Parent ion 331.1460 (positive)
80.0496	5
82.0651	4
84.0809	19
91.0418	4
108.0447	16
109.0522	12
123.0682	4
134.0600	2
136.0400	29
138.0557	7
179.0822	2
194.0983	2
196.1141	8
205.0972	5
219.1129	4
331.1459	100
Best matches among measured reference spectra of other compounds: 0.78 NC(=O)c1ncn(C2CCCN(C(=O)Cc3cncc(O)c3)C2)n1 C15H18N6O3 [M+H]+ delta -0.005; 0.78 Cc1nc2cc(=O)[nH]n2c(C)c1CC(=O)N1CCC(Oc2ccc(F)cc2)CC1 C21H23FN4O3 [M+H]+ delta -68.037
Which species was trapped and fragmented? [M+H]+
Formulas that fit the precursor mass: C18H19FN2O3 (+2.3 ppm), C8H20F2N8O2S (-3.3 ppm), C10H24ClFN6OS (-5.3 ppm), C11H24F2N4OS2 (+8.4 ppm); 59 CHNOPSFCl formulas within 10 ppm
Formula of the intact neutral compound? C18H19FN2O3
Identify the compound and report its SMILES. Cc1cc(=O)[nH]cc1C(=O)N1CCC(Oc2ccccc2F)CC1
MS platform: Bruker timsTOF Pro 2
CE: stepped 20/40/60 eV
CCS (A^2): 180.0
